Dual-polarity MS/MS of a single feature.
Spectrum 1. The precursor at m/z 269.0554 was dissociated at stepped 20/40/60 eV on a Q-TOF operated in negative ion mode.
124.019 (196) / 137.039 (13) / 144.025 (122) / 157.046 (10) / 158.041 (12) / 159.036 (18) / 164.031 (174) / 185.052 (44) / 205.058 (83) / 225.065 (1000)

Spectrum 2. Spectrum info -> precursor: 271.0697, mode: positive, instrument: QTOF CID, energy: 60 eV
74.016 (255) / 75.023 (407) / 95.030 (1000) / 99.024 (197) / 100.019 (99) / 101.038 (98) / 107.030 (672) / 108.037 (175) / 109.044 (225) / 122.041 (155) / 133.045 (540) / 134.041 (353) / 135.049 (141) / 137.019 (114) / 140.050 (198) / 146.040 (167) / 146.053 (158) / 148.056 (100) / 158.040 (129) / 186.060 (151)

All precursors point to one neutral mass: 270.0627 from 269.0554 as [M-H]-; 270.0624 from 271.0697 as [M+H]+.
formula	C12H9F3N2O2
fragments	from the [M-H]- precursor, 225.065 C11H8F3N2-, 205.058 C11H7F2N2-, 185.052 C11H6FN2-
smiles	Cc1nn(-c2cccc(F)c2)c(C(F)F)c1C(=O)O
